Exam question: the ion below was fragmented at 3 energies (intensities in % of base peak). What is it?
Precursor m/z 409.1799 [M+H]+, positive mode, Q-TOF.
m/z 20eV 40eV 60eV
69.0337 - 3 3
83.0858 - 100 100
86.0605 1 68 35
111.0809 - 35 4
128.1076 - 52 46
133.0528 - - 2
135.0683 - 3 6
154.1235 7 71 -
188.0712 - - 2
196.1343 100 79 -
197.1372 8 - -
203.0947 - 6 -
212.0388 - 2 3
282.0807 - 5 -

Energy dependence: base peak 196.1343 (C11H18NO2+) at low CE -> 83.0858 (C6H11+) at high CE.
1. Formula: C20H28N2O5S
2. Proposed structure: O1CCN(C(=O)CC(C)NC(=O)C2CCCCC2)c2cc(S(C)(=O)=O)ccc21
